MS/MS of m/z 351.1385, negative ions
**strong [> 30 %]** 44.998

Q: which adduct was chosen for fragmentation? [M+HCOO]-
What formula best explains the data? C16H22N2O2S
SMILES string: C(CC(=O)N1CCC(C(N)=O)CC1)Sc1ccc(C)cc1
Chemical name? 1-(3-p-Tolylsulfanyl-propionyl)-piperidine-4-carboxylic acid amide
Which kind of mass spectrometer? Orbitrap ID-X
Energy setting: NCE 15
